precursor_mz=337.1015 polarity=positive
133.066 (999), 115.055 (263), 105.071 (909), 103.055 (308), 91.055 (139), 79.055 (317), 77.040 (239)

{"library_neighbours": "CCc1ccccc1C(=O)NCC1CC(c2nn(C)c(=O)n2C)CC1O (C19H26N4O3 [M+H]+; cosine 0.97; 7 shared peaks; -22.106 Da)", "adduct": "[M+H]+", "neutral_mass": "336.0932", "formula": "C19H16N2O2S", "fragments": "133.066 C9H9O+, 115.055 C9H7+, 105.071 C8H9+, 103.055 C8H7+, 91.055 C7H7+, 79.055 C6H7+, 77.040 C6H5+", "diagnostic_ions": "91.055 = benzyl/tropylium, 77.040 = phenyl", "smiles": "c1(NC(=O)C2OCCc3ccccc32)nc(-c2ccccc2)cs1", "instrument": "Bruker timsTOF Pro 2", "collision_energy": "60 eV", "ccs": "182.0"}
